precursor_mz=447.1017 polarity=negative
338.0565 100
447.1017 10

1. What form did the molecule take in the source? [M-H]-
2. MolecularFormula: C24H18ClFN4O2
3. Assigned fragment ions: 338.0565 C17H11ClN4O2-
4. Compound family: Organoheterocyclic compounds > Diazanaphthalenes > Benzodiazines
5. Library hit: Allitinib
6. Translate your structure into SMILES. C=CC(=O)Nc1ccc2ncnc(Nc3ccc(OCc4cccc(F)c4)c(Cl)c3)c2c1
7. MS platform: Orbitrap ID-X
8. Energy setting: NCE 15
